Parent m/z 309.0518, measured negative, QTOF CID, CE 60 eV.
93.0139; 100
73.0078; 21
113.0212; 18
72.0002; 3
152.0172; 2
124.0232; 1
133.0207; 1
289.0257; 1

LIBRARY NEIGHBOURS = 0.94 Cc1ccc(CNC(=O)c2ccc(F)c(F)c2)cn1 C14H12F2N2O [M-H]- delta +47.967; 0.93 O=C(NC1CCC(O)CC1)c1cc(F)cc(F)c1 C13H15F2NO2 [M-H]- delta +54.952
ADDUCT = [M-H]-
FORMULA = C14H12F2N2O2S
PRECURSOR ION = C14H11F2N2O2S-
GROUPS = amide, benzene ring, thiophene, aryl fluoride
SMILES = C(N)(=O)c1c(NC(=O)c2cc(F)ccc2F)sc(C)c1C
